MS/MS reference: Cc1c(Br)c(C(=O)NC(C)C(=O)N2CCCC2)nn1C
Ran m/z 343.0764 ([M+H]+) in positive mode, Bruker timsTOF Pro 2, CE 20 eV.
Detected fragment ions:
72.0815(36) (C4H10N+)
200.9657(24) (C6H6BrN2O+)
244.0084(100) (C8H11BrN3O+)
272.0037(40) (C9H11BrN3O2+)
Ion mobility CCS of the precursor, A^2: 173.4
